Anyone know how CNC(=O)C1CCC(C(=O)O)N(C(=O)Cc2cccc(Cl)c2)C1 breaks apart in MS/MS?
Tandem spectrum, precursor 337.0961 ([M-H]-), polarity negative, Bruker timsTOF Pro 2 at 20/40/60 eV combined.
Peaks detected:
72.0456 24
82.0663 26
110.0614 40
139.0879 59
141.1033 31
185.0935 999
319.0857 120
337.0952 77
Ion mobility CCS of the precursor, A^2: 178.4
